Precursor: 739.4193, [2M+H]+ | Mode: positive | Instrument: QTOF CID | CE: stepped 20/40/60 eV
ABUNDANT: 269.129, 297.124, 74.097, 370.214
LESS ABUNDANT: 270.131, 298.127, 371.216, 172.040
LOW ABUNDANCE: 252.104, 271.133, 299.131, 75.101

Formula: C21H27N3O3
Name: N-[1-(diethylcarbamoyl)cyclohexyl]-1-oxo-1,2-dihydroisoquinoline-3-carboxamide
Smiles: CCN(CC)C(=O)C1(NC(=O)c2cc3ccccc3c(=O)[nH]2)CCCCC1
